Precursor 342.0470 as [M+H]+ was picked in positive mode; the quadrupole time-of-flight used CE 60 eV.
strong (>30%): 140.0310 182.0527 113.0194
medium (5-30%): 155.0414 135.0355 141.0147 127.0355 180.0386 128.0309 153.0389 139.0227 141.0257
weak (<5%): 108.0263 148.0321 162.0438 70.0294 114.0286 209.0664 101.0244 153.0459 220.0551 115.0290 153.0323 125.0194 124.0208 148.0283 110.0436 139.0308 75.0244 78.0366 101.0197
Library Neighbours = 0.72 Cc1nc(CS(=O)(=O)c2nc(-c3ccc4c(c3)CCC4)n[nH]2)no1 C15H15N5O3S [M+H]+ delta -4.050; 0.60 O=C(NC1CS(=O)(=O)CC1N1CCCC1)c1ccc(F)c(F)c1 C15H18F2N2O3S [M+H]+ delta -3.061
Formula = C12H9F2N5O3S
Fragments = 182.0527 C8H6F2N3+; 113.0194 C6H3F2+
Smiles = Cc1nc(CS(=O)(=O)c2nc(-c3cc(F)cc(F)c3)n[nH]2)no1
